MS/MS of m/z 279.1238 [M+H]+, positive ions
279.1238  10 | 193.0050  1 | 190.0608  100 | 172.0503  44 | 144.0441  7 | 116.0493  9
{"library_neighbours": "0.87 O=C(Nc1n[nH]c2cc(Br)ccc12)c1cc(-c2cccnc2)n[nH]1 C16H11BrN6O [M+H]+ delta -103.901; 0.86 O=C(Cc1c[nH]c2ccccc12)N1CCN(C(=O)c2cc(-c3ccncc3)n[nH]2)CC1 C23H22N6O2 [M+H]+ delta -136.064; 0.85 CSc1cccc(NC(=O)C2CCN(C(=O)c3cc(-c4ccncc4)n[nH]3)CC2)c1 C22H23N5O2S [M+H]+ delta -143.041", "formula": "C16H14N4O", "smiles": "O=C(NCc1ccccc1)c1cc(-c2ccncc2)n[nH]1", "instrument": "Orbitrap ID-X", "collision_energy": "NCE 30%"}
